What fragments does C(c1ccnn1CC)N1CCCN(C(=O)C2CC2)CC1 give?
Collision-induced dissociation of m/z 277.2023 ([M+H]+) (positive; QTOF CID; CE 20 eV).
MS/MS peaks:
81.0448 6% "C4H5N2+"
109.0766 100% "C6H9N2+"
167.1189 6% "C9H15N2O+"
277.2021 17% "C15H25N4O+"
CCS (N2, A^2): 163.0
